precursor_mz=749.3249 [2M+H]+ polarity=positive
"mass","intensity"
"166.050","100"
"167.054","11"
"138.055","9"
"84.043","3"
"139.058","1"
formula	C18H22N4O5
fragments	166.050 C8H8NO3+, 138.055 C7H8NO2+
smiles	O1CCN(C(=O)Cn2c(C)cc(O)cc2=O)C(c2nc(C3CC3)no2)C1C
instrument	Bruker timsTOF Pro 2
collision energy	60 eV
ccs	280.3
